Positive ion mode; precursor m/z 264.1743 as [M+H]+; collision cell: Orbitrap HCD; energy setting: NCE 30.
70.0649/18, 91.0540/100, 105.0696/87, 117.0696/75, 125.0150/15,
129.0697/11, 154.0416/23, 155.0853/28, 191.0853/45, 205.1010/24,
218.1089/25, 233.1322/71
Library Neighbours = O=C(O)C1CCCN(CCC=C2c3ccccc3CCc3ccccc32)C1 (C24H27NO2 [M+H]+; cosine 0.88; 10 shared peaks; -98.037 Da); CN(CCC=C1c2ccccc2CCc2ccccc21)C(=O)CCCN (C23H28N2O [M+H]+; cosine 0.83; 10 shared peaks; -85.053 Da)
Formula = C19H21N
Precursor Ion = C19H22N+
Neutral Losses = CH5N (methylamine) to 233.1322
Diagnostic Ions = 91.0540 = benzyl/tropylium
Class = Benzenoids / Dibenzocycloheptenes
Groups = secondary amine; benzene ring
Name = nortriptyline
Smiles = CNCCC=C1c2ccccc2CCc2ccccc21
